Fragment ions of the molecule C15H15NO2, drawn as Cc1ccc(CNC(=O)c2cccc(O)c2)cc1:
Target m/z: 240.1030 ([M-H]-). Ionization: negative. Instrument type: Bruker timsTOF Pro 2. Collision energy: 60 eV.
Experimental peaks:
118.030 31
93.036 100
92.028 28
90.034 3
